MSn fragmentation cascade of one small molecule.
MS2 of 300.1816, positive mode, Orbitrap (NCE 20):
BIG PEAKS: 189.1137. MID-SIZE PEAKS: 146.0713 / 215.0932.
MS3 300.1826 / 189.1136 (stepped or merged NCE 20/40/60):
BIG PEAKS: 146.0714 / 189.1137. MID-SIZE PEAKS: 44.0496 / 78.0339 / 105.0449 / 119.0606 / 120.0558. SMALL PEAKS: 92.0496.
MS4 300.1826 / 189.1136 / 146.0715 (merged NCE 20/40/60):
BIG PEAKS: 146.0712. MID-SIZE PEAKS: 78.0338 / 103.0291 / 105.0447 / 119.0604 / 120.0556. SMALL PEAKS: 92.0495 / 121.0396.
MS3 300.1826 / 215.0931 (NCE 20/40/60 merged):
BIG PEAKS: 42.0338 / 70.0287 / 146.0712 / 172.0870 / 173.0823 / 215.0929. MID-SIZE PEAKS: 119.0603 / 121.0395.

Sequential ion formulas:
C16H22N5O+, minus C6H9NO gives C10H13N4+, minus C2H5N gives C8H8N3+
C16H22N5O+, minus C5H11N gives C11H11N4O+
adduct	[M+H]+
formula	C16H21N5O
smiles	N#Cc1cccnc1N1CCN(C(=O)NCC2CCC2)CC1
